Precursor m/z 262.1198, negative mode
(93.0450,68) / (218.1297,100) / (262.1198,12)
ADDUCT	[M-H]-
NEUTRAL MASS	263.1270
CANDIDATE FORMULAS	C13H17N3O3 (+0.3 ppm), C7H18N7O2P (+4.2 ppm), C12H22ClNO3 (-6.6 ppm), C11H14FN7 (-9.1 ppm), C11H16F3N3O (+9.6 ppm); 11 CHNOPSFCl formulas within 10 ppm
FORMULA	C13H17N3O3
FRAGMENTS	218.1297 C12H16N3O-, 93.0450 C5H5N2-
NAME	2-[1-(6-methylpyridazine-4-carbonyl)piperidin-2-yl]acetic acid
SMILES	Cc1cc(C(=O)N2CCCCC2CC(=O)O)cnn1
INSTRUMENT	Bruker timsTOF Pro 2
COLLISION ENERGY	stepped 20/40/60 eV
CCS	182.9
